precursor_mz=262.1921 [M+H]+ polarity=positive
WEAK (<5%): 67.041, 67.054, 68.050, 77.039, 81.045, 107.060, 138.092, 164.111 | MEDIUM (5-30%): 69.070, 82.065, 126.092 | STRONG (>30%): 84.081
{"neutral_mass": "261.1841", "candidate_formulas": "C15H23N3O (+2.7 ppm), C14H28ClNO (-4.3 ppm), C8H20FN9 (+8.6 ppm); 5 CHNOPSFCl formulas within 10 ppm", "formula": "C15H23N3O", "fragments": "126.092 C7H12NO+, 84.081 C5H10N+, 82.065 C5H8N+, 69.070 C5H9+, 67.054 C5H7+", "smiles": "CC(CC(=O)N1CCCC1Cn1cccn1)C1CC1", "instrument": "Bruker timsTOF Pro 2", "collision_energy": "60 eV", "ccs": "161.1"}
